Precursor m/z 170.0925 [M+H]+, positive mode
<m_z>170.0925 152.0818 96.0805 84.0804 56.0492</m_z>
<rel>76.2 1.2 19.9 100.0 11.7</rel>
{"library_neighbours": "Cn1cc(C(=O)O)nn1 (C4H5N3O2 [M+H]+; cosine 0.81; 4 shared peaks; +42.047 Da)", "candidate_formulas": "C7H11N3O2 (+0.6 ppm)", "formula": "C7H11N3O2", "smiles": "CCc1c(C(=O)O)nnn1CC", "instrument": "Orbitrap ID-X", "collision_energy": "20% (normalized)"}
